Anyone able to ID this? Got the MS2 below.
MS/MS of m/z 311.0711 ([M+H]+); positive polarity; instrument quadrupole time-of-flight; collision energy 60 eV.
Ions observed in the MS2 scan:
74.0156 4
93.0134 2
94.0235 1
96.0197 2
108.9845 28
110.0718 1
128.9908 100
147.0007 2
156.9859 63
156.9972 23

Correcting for [M+H]+, the parent compound comes out at 311.0711 - 1.0073 = 310.0638 Da.
Formula: C13H12ClFN4O2, +1.7 ppm, RDBE 9 (one of 76 candidates at 10 ppm).
Assigned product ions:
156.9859 C7H3ClFO+, loss of C6H10N4O
128.9908 C6H3ClF+, loss of C7H10N4O2
108.9845 C6H2Cl+, loss of C7H11FN4O2
Portions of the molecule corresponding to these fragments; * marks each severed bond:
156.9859 *C(=O)c1cccc(Cl)c1F
128.9908 *c1cccc(Cl)c1F
108.9845 *c1cccc(Cl)c1*
Conclusion: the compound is O=C(NC1CCOC1c1ncn[nH]1)c1cccc(Cl)c1F, formula C13H12ClFN4O2.
